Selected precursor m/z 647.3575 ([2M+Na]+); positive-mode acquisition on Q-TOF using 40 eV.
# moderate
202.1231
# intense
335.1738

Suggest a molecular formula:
C19H24N2O2
Double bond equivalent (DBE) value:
9
Enter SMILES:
CC(C)c1cc(C(=O)N2CCC(c3ccccc3)CC2C)no1
